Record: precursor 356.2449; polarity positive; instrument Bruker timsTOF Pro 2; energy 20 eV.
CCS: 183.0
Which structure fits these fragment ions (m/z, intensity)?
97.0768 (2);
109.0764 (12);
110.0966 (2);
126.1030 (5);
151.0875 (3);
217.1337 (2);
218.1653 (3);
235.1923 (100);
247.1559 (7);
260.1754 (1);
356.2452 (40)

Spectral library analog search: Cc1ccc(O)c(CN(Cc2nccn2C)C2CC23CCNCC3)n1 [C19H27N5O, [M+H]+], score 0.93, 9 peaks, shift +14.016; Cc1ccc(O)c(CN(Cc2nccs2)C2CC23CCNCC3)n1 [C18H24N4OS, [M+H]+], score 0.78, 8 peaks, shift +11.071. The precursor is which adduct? [M+H]+. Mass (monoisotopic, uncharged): 355.2372. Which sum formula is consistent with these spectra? C20H29N5O. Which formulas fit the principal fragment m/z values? 247.1559 C13H19N4O+; 235.1923 C13H23N4+; 109.0764 C6H9N2+. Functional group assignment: secondary amine; tertiary amine; pyridine; piperidine; imidazole. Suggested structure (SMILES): CCn1ccnc1CN(Cc1nc(C)ccc1O)C1CC12CCNCC2.
